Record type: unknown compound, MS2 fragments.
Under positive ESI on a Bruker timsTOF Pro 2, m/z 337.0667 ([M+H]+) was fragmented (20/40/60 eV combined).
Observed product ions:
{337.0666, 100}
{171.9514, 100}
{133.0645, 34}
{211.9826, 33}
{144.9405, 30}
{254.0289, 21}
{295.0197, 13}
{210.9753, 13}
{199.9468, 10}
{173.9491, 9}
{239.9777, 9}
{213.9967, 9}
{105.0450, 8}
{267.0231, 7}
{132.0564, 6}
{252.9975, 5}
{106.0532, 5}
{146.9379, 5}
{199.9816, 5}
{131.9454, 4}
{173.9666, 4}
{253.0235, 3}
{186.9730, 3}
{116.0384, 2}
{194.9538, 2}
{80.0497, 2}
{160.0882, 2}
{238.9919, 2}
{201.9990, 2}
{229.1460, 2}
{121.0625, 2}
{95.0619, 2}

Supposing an [M+H]+ ion, M works out to 337.0667 - 1.0073 = 336.0594 Da.
The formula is C14H17BrN4O (+2.5 ppm, RDBE 8).
Subformula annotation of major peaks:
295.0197 C11H12BrN4O+, loss of propene (C3H6)
239.9777 C8H7BrN3O+, loss of C6H11N
211.9826 C7H7BrN3+, loss of C7H11NO
199.9468 C5H3BrN3O+, loss of C9H15N
171.9514 C4H3BrN3+, loss of C10H15NO
Portions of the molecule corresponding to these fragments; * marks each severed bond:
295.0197 *N(CC#C)C(=O)c1nc(NC(C)C)ncc1Br
239.9777 *C(=O)c1nc(NC(C)C)ncc1Br
211.9826 *c1nc(NC(C)C)ncc1Br
199.9468 *Nc1ncc(Br)c(C(*)=O)n1
Final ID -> C#CCN(C(=O)c1nc(NC(C)C)ncc1Br)C1CC1 | C14H17BrN4O
